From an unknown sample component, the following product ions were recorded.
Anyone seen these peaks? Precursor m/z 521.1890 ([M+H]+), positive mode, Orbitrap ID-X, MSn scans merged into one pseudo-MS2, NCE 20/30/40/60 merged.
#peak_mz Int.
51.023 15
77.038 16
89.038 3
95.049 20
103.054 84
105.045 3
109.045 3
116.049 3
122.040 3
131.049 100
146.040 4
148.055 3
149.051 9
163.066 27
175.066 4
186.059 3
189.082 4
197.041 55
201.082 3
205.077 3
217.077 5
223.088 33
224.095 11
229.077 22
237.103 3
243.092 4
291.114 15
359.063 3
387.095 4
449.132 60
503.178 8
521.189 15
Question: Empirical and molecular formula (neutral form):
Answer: C26H27F3N2O6
Question: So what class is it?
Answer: Organoheterocyclic compounds > Indoles and derivatives > N-alkylindoles
Question: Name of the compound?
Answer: Tezacaftor
Question: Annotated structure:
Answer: CC(C)(CO)c1cc2cc(NC(=O)C3(c4ccc5c(c4)OC(F)(F)O5)CC3)c(F)cc2n1CC(O)CO
